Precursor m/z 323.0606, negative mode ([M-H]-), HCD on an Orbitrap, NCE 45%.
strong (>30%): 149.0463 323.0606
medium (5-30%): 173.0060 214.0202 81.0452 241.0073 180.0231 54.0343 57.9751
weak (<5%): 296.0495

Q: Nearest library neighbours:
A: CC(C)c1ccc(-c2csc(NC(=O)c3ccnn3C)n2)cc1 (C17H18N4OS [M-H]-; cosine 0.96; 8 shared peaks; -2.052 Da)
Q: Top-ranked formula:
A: C16H12N4O2S
Q: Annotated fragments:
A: 241.0073 C12H5N2O2S-; 214.0202 C11H6N2OS-; 81.0452 C4H5N2-
Q: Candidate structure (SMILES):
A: Cn1nccc1C(=O)Nc1nc(-c2cc3ccccc3o2)cs1
